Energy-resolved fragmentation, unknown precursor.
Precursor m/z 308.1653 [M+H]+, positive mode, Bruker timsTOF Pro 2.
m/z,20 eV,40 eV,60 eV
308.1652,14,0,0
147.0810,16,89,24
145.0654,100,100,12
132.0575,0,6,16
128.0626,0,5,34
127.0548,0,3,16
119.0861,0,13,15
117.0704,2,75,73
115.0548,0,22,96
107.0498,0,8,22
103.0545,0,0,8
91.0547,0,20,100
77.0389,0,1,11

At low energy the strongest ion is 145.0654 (C10H9O+), but at high energy 91.0547 (C7H7+) outgrows it.
{"formula": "C20H21NO2", "smiles": "O=C(NCCc1ccc2c(c1)CCO2)c1cccc2c1CCC2"}
